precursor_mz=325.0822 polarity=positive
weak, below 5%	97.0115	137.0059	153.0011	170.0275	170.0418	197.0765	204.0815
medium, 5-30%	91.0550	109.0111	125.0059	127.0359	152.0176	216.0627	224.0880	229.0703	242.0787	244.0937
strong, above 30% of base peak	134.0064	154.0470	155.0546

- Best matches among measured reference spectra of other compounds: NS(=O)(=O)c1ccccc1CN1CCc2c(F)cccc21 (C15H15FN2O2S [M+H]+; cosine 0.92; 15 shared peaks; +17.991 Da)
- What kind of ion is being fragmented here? [M+H]+
- Calculate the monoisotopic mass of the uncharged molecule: 324.0744
- Suggest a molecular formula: C15H14F2N2O2S
- For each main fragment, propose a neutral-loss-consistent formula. 244.0937 C15H12F2N+; 242.0787 C15H10F2N+; 216.0627 C13H8F2N+; 154.0470 C8H6F2N+; 134.0064 C7H4NS+; 127.0359 C7H5F2+; 125.0059 C6H5OS+; 109.0111 C6H5S+
- Which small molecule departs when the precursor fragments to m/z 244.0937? H3NO2S
- What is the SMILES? NS(=O)(=O)c1ccccc1CN1CCc2c(F)cc(F)cc21
- Instrument: Bruker timsTOF Pro 2
- Energy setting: 40 eV
- CCS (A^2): 163.9
